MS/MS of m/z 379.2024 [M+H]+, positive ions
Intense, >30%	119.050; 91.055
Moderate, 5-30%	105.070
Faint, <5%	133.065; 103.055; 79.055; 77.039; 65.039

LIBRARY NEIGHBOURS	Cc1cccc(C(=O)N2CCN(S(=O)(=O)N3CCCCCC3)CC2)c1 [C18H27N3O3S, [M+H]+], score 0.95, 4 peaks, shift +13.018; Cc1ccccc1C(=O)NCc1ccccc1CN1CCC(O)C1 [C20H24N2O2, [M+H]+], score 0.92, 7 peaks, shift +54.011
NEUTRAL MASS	378.1943
FORMULA	C23H26N2O3
PRECURSOR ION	C23H27N2O3+
FRAGMENTS	119.050 C8H7O+; 105.070 C8H9+; 91.055 C7H7+
DIAGNOSTIC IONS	91.055 = benzyl/tropylium
SMILES	Cc1ccc(C(=O)N2CCCC(C(=O)NCc3ccc4c(c3)COC4)C2)cc1
INSTRUMENT	Bruker timsTOF Pro 2
COLLISION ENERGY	60 eV
CCS	197.1
